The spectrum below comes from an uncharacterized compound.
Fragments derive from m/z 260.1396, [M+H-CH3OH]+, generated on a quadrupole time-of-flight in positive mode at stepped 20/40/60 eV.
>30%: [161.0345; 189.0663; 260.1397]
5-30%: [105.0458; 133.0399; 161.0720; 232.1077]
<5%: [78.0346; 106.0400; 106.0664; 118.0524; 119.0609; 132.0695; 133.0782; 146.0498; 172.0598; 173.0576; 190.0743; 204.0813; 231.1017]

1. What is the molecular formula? C15H21N3O3
2. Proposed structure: c1(C(=O)N(CC)CCOC)ccc2c(c1)[nH]c(=O)n2CC
